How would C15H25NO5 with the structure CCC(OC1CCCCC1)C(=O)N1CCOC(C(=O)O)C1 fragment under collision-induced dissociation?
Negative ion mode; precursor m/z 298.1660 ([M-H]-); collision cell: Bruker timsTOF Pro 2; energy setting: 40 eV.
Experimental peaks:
#mz;I(rel)
85.030;0.13
87.008;0.15
102.054;0.19
130.050;1.00
185.115;0.57
185.122;0.11
228.162;0.18
298.170;0.26
